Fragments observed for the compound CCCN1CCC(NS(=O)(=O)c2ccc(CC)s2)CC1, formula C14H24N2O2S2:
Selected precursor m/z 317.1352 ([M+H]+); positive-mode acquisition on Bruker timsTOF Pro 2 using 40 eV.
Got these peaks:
**+++ (>30%)** 126.1282
**++ (5-30%)** 72.0809	84.0809	98.0967	317.1359
**+ (<5%)** 70.0654	113.1079	124.1127
CCS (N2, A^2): 172.7
